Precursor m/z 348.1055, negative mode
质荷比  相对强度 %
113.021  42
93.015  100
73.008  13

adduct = [M-H]-
candidate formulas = C18H17F2NO4 (+0.6 ppm), C13H15N7O5 (-2.0 ppm), C10H24NO10P (-2.9 ppm), C16H17ClFN5O (+6.3 ppm), C11H22F2NO7P (+7.4 ppm); 82 CHNOPSFCl formulas within 10 ppm
formula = C18H17F2NO4
fragments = 113.021 C6H3F2-, 93.015 C6H2F-, 73.008 C6H-
smiles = COC(=O)C(CNC(=O)c1c(F)cccc1F)Cc1ccc(O)cc1
name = methyl 3-[(2,6-difluorophenyl)formamido]-2-[(4-hydroxyphenyl)methyl]propanoate
instrument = Bruker timsTOF Pro 2
collision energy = 60 eV
ccs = 176.2
